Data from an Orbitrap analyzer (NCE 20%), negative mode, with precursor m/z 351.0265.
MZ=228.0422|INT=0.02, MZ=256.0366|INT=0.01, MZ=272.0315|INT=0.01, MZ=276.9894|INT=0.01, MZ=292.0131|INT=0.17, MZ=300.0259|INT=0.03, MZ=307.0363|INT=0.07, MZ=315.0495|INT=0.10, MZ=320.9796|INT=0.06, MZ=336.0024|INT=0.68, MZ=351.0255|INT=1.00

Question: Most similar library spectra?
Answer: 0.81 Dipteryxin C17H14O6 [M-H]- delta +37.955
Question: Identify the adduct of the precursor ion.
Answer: [M-H]-
Question: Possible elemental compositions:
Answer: C12H11F3N2O5S (-0.9 ppm), C16H13ClO7 (-3.4 ppm), C19H13O3PS (+4.2 ppm); 78 CHNOPSFCl formulas within 5 ppm
Question: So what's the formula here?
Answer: C16H13ClO7
Question: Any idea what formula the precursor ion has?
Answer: C16H12ClO7-
Question: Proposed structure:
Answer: COC1=C(Cl)C(C)(O)c2c(oc(=O)c3c(O)cc(OC)cc23)C1=O
Question: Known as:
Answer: (1R)-2-chloro-1,7-dihydroxy-3,9-dimethoxy-1-methylbenzo[c]chromene-4,6-dione
Question: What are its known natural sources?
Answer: Rhizopycnis vagum
